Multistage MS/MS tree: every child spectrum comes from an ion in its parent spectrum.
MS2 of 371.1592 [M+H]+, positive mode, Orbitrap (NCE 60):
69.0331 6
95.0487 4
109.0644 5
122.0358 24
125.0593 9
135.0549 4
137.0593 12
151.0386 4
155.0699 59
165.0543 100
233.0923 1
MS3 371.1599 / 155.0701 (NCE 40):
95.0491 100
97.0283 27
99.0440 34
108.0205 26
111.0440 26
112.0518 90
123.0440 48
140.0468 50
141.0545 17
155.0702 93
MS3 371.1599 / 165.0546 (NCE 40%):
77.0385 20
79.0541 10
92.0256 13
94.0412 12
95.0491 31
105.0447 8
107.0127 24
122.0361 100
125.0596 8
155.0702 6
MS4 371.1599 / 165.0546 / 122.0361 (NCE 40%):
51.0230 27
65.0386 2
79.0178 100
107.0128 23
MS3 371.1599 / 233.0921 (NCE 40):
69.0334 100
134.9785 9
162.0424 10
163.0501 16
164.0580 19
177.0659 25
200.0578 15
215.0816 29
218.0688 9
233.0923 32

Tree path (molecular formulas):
C20H23N2O5+, minus C11H14N2O2 gives C9H9O3+, minus C2H3O gives C7H6O2+
C20H23N2O5+, minus C8H10O2 gives C12H13N2O3+
- Which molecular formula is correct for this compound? C20H22N2O5
- Compound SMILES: COc1cc(OC)cc(C(=O)Nc2ccc(N3CCCC3=O)c(OC)c2)c1
